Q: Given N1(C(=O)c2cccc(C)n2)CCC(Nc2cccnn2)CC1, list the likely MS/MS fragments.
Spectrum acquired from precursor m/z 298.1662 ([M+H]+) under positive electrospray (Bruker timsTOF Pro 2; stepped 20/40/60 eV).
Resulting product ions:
<peaks>
65.0391  60 C5H5+
92.0497  999 C6H6N+
96.0559  55 C4H6N3+
120.0448  185 C7H6NO+
149.0713  81 C8H9N2O+
203.1186  266 C12H15N2O+
215.0937  147
298.1674  742 C16H20N5O+
</peaks>
